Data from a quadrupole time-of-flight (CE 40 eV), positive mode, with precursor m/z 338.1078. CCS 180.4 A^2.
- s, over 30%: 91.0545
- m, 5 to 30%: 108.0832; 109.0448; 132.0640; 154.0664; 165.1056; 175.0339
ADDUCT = [M+H-H2O]+
NEUTRAL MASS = 355.1103
CANDIDATE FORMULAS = C11H16F3N5O5 (+2.1 ppm), C17H17N5O2S (+2.2 ppm), C13H22FNO7S (+2.8 ppm), C8H20F3N5O5S (-7.4 ppm); 88 CHNOPSFCl formulas within 10 ppm
FORMULA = C17H17N5O2S
FRAGMENTS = 91.0545 C7H7+
SMILES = Cc1ccc(NC(=O)CS(=O)Cc2nnnn2-c2ccccc2)cc1
